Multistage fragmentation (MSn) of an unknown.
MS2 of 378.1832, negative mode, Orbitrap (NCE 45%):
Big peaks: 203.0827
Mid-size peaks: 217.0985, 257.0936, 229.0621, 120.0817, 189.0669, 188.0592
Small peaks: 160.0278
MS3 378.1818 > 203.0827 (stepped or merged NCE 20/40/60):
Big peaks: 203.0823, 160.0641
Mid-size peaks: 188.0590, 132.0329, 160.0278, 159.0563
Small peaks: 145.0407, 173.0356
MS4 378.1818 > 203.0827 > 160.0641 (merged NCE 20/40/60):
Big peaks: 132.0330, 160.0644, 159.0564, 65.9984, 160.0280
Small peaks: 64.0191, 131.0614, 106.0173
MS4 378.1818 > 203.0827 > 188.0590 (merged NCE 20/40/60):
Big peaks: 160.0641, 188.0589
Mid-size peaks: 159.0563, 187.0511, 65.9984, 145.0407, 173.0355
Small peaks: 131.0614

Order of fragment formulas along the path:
C22H24N3O3- -(C11H13NO)-> C11H11N2O2- -(C2H3O)-> C9H8N2O-
C22H24N3O3- -(C11H13NO)-> C11H11N2O2- -(CH3)-> C10H8N2O2-
Which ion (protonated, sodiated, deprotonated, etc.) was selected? [M-H]-
State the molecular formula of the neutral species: C22H25N3O3
Proposed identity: N-(4-ethylphenyl)-2-(2-isopropyl-6,7-dihydro-1H-[1,4]dioxino[2,3-f]benzimidazol-1-yl)acetamide
Best-matching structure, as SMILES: c12cc3c(cc1OCCO2)nc(C(C)C)n3CC(=O)Nc1ccc(CC)cc1
